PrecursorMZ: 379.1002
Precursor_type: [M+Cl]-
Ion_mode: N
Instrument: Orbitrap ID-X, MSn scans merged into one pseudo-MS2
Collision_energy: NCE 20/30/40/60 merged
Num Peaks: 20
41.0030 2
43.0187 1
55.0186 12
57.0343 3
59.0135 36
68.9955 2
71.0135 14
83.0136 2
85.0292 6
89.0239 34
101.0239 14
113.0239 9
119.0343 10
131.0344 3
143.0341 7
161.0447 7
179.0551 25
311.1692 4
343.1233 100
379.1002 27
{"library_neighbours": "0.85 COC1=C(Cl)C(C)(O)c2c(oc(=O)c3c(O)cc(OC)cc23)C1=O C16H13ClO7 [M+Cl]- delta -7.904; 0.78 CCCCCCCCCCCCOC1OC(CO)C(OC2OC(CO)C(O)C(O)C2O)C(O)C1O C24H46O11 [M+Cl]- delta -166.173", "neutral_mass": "344.1319", "candidate_formulas": "C17H17F5N2 (-1.1 ppm), C12H24O11 (-3.1 ppm), C14H27ClFO4P (-3.4 ppm); 35 CHNOPSFCl formulas within 5 ppm", "formula": "C12H24O11", "neutral_losses": "ClH (hydrogen chloride) to 343.1233", "class": "Fatty acyl glycosides", "groups": "alcohol; glycoside", "smiles": "OCC(O)C(O)C(OC1OC(CO)C(O)C(O)C1O)C(O)CO", "reported_from": "Helianthus annuus"}
